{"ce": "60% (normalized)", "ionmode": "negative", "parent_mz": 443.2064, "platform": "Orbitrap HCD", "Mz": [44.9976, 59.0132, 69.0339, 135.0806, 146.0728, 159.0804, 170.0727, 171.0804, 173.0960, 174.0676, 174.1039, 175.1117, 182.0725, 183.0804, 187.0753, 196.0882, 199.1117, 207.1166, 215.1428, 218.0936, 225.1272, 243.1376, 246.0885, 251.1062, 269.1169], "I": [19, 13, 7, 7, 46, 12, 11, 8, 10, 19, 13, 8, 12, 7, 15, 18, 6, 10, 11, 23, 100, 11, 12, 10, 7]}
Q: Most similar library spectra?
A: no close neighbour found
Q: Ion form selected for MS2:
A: [M+HCOO]-
Q: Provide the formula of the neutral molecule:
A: C24H30O5
Q: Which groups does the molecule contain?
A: carboxylic acid, alcohol, benzene ring, alkyne
Q: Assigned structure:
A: CC#CCC(C)C(O)C=CC1C(O)CC2Oc3c(CCCC(=O)O)cccc3C21
Q: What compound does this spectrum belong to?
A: beraprost
